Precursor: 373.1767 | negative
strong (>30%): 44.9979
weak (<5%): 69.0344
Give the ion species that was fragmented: [M+HCOO]-
Formulas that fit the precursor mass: C19H24N2O3 (-0.6 ppm), C14H25ClN6O (+2.0 ppm), C19H27ClF2 (+4.8 ppm); 18 CHNOPSFCl formulas within 5 ppm
Based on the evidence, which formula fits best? C19H24N2O3
Tentative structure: Cc1noc(C)c1CC(=O)NCC1(c2ccccc2)CCOCC1
MS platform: Orbitrap ID-X
Energy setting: NCE 60%
